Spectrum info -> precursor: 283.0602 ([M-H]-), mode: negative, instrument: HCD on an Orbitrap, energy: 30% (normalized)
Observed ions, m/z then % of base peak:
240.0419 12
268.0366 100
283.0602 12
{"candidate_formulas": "C8H16N2O7S (-1.2 ppm), C9H9FN6O4 (+1.9 ppm), C16H12O5 (-3.5 ppm), C9H17FN2O3S2 (+3.6 ppm), C5H13F4N4O3P (+4.7 ppm); 23 CHNOPSFCl formulas within 5 ppm", "formula": "C16H12O5", "precursor_ion": "C16H11O5-", "fragments": "268.0366 C15H8O5-, 240.0419 C14H8O4-", "neutral_losses": "CH3 (a methyl radical) to 268.0366", "class": "Isoflav-2-enes", "np_class": "Shikimates and Phenylpropanoids / Isoflavonoids / Isoflavones", "groups": "phenol, methoxy, benzene ring", "name": "Glycitein", "smiles": "COc1cc2c(=O)c(-c3ccc(O)cc3)coc2cc1O", "reported_from": "Pueraria montana, Glycine max, Trifolium pratense"}
